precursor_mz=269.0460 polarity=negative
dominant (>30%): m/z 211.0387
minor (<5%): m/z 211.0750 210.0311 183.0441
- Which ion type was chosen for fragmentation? [M-H]-
- Calc. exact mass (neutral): 270.0528
- Composition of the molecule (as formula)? C15H10O5
- SMILES: O=C(O)COc1ccc2c(=O)c3ccccc3oc2c1
- Instrument: Orbitrap ID-X
- Collision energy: NCE 60
